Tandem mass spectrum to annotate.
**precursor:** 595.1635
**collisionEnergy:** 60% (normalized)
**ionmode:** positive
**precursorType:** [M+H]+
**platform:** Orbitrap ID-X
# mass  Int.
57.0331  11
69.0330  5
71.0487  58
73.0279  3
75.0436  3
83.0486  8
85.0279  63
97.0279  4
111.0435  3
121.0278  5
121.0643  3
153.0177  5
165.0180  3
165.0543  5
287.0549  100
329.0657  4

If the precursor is [M+H]+, then M = 595.1635 - 1.0073 = 594.1562 Da.
Candidate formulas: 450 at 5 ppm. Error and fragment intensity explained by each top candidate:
C29H24F2N4O8 0.0 ppm, 100%
C26H27N8O5PS -0.1 ppm, 100%
C25H29F3O13 +0.3 ppm, 100%
C27H30O15 -3.8 ppm, 100%
Rather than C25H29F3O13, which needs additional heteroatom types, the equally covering C27H30O15 is selected (-3.8 ppm, RDBE 13).
Can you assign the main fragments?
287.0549 C15H11O6+, loss of C12H20O9
153.0177 C7H5O4+, loss of C20H26O11; flavonoid A-ring RDA ion (1,3A+)
85.0279 C4H5O2+, loss of C23H26O13
83.0486 C5H7O+, loss of C22H24O14
71.0487 C4H7O+, loss of C23H24O14
69.0330 C4H5O+, loss of C23H26O14
57.0331 C3H5O+, loss of C24H26O14
Identify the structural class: Flavonoids
Most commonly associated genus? Ginkgo
The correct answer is Kaempferol-3-O-glucosyl(1-2)rhamnoside, C27H30O15, SMILES CC1OC(Oc2c(-c3ccc(O)cc3)oc3cc(O)cc(O)c3c2=O)C(OC2OC(CO)C(O)C(O)C2O)C(O)C1O.
